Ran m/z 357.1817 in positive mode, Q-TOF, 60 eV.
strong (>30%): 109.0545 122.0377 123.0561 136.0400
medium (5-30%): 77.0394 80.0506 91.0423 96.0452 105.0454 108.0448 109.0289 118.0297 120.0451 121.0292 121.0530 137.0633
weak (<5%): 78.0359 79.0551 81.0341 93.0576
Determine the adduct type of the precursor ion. [M+H]+. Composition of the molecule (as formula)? C20H24N2O4. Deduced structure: COc1ccccc1OCC(=O)NCc1ccnc(OC2CCCC2)c1.
